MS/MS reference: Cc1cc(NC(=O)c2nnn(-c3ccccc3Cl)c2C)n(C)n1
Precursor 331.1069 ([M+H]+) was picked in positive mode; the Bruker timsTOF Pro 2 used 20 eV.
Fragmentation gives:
{"mass_to_charge": [110.072, 112.088, 138.067, 152.027, 164.027, 179.038, 192.023, 267.125, 268.132, 275.107, 303.102, 331.108], "intensity": [3, 8, 17, 5, 4, 3, 8, 8, 6, 20, 100, 13]}
CCS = 181.4
